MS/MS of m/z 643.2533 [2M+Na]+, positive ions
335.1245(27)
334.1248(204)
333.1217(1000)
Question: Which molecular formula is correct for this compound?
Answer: C18H18N2O3
Question: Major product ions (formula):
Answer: 333.1217 C18H18N2NaO3+
Question: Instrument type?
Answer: Bruker timsTOF Pro 2
Question: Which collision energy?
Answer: 20 eV
Question: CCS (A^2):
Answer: 246.2
